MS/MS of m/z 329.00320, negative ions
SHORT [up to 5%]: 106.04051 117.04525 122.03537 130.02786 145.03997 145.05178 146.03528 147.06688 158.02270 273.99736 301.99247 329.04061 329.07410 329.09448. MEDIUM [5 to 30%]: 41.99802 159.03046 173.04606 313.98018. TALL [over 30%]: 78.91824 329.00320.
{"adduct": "[M-H]-", "formula": "C14H11BrN4O", "precursor_ion": "C14H10BrN4O-", "diagnostic_ions": "78.91824 = bromide; 41.99802 = cyanate", "groups": "amide; benzene ring; pyrazole; pyrimidine; aryl bromide", "smiles": "C(=O)(Nc1cnc2cc(C)nn2c1)c1cccc(Br)c1", "instrument": "Orbitrap ID-X", "collision_energy": "merged NCE 20/45/60"}
